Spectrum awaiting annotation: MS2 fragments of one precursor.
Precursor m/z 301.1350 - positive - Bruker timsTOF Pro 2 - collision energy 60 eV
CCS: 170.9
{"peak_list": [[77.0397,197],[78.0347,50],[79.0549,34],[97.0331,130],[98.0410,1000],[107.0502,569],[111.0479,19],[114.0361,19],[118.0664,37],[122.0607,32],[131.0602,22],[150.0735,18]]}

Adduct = [M+H]+
Formula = C17H17FN2O2
Smiles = O=C(c1ccncc1F)N(Cc1ccc(O)cc1)CC1CC1
Name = N-(cyclopropylmethyl)-3-fluoro-N-[(4-hydroxyphenyl)methyl]pyridine-4-carboxamide
